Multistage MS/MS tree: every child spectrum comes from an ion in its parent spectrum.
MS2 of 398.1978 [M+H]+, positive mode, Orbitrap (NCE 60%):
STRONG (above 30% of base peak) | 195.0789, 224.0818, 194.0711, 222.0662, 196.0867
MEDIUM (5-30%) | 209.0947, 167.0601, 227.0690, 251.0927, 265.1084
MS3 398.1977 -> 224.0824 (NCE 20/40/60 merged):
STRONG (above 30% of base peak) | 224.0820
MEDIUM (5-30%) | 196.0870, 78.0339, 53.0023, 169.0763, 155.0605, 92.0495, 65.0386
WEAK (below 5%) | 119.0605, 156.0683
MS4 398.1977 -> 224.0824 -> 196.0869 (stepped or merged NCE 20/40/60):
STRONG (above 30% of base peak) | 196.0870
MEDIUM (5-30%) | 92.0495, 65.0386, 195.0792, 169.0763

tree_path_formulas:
C24H24N5O+ -(C11H14N2)-> C13H10N3O+ -(CO)-> C12H10N3+
1. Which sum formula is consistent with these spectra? C24H23N5O
2. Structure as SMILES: Cc1ccccc1N1CCN(C(=O)c2ccc(-n3cnc4ccccc43)nc2)CC1
